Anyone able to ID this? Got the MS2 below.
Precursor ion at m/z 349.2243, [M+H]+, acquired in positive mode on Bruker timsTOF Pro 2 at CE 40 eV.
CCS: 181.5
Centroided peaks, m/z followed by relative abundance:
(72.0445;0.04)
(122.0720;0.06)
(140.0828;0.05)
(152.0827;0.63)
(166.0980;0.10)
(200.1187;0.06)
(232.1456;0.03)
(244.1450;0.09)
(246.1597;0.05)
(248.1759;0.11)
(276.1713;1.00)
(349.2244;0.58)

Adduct [M+H]+ -> M = 349.2243 - 1.0073 = 348.2170 Da
The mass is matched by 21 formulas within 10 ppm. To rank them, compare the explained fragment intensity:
C16H33N2O4P -2.2 ppm, 100%
C18H28N4O3 +2.5 ppm, 100%
C17H33ClN2O3 -2.7 ppm, 100%
C11H25FN10O2 +7.0 ppm, 100%
C11H28N10OS +0.6 ppm, 97%
Rather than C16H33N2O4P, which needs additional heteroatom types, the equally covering C18H28N4O3 is selected (+2.5 ppm, RDBE 7).
Which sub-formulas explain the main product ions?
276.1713 C15H22N3O2+, loss of C3H7NO
248.1759 C14H22N3O+, loss of C4H7NO2
246.1597 C14H20N3O+, loss of C4H9NO2
244.1450 C14H18N3O+, loss of C4H11NO2
200.1187 C12H14N3+, loss of C6H15NO3
166.0980 C8H12N3O+, loss of C10H17NO2
152.0827 C7H10N3O+, loss of C11H19NO2
140.0828 C6H10N3O+, loss of C12H19NO2
122.0720 C6H8N3+, loss of C12H21NO3
Which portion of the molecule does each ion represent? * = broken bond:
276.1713 *C1CCC(C2CCN(c3cc(COC)ncn3)CC2)O1
248.1759 *CCC(*)C1CCN(c2cc(COC)ncn2)CC1
244.1450 *Cc1cc(N2CCC(C3CCC(*)O3)CC2)ncn1
140.0828 *N(*)c1cc(COC)ncn1
The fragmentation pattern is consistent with COCc1cc(N2CCC(C3CCC(C(=O)N(C)C)O3)CC2)ncn1, formula C18H28N4O3.
